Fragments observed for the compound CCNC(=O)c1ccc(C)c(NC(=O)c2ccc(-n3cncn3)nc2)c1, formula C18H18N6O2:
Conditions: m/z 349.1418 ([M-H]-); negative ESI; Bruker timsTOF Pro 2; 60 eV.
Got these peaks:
#mass/charge|intensity %|assignment
68.0244|49|C2H2N3-
132.0437|100|C8H6NO-
145.0532|82|C7H5N4-
162.0047|5|
179.1153|5|
Ion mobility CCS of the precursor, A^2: 212.8
